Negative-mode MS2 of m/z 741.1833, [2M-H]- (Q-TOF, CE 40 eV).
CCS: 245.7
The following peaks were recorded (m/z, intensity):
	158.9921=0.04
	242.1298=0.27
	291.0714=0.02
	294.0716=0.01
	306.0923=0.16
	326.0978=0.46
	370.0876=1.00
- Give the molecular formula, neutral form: C15H18FN3O5S
- Precursor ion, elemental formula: C30H35F2N6O10S2-
- Peak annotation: 370.0876 C15H17FN3O5S-; 326.0978 C14H17FN3O3S-; 158.9921 C6H4FO2S-
- Groups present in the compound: carboxylic acid; methoxy; sulfonamide; benzene ring; pyrazole; aryl fluoride
- Translate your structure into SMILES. COCCn1nc(C)c(NS(=O)(=O)c2ccc(C(=O)O)cc2F)c1C
